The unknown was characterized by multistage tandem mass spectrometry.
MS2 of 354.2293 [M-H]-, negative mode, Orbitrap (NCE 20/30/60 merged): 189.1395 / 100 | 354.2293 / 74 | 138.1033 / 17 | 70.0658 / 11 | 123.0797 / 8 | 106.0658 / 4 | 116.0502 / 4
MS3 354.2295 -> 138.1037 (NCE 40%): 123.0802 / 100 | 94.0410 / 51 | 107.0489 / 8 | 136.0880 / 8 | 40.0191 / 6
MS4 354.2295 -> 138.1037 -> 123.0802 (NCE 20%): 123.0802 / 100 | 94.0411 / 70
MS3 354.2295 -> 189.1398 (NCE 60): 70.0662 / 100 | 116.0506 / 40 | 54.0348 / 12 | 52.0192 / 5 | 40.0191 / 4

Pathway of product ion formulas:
C20H28N5O- -(C13H16N2O)-> C7H12N3- -(CH3)-> C6H9N3-
C20H28N5O- -(C8H11N3O)-> C12H17N2-
Candidate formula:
C20H29N5O
Identify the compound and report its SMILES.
CCCc1cc(NC(=O)N2Cc3ccccc3N(C)CC2CC)n(C)n1
